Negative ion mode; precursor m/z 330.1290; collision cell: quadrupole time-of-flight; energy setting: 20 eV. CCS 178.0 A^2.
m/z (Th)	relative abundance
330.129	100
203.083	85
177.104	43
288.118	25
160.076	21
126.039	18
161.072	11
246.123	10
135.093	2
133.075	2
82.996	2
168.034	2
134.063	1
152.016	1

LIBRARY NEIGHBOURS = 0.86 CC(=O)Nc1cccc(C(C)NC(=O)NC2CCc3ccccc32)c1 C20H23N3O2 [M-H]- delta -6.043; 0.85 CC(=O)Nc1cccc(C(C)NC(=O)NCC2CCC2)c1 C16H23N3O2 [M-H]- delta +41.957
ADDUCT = [M-H]-
FORMULA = C17H21N3O2S
FRAGMENTS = 288.118 C15H18N3OS-, 203.083 C11H11N2O2-, 177.104 C10H13N2O-
GROUPS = amide, urea, benzene ring, thiophene
NAME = N-{3-[1-({[1-(thiophen-2-yl)ethyl]carbamoyl}amino)ethyl]phenyl}acetamide
SMILES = c1c(NC(C)=O)cccc1C(C)NC(=O)NC(C)c1cccs1
